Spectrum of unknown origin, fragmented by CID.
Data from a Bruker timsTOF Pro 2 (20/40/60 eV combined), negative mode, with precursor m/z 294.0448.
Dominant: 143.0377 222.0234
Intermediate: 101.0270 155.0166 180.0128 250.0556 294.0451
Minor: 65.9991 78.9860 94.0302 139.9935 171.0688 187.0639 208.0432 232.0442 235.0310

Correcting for [M-H]-, the parent compound comes out at 294.0448 + 1.0073 = 295.0521 Da.
The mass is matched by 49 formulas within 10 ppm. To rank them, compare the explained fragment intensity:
C13H13NO5S +2.1 ppm, 100%
C11H10FN5O2S -6.3 ppm, 100%
C13H11ClFN3O2 -1.0 ppm, 99%
C10H11F2NO7 +5.8 ppm, 99%
C11H15F2NO2S2 +2.9 ppm, 98%
Result: C13H13NO5S (+2.1 ppm, RDBE 8). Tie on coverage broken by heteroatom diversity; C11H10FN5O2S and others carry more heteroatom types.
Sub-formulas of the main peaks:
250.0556 C12H12NO3S-, loss of carbon dioxide (CO2)
222.0234 C10H8NO3S-, loss of C3H4O2
180.0128 C8H6NO2S-, loss of C5H6O3
155.0166 C7H7O2S-, loss of C6H5NO3
139.9935 C6H4O2S-, loss of C7H8NO3
Substructure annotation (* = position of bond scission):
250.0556 *CCc1ncc(-c2ccc(S(C)(=O)=O)cc2)o1
222.0234 *c1ncc(-c2ccc(S(C)(=O)=O)cc2)o1
155.0166 *c1ccc(S(C)(=O)=O)cc1
139.9935 *c1ccc(S(*)(=O)=O)cc1
Verdict: O=S(C)(=O)c1ccc(-c2cnc(CCC(=O)O)o2)cc1 (formula C13H13NO5S).
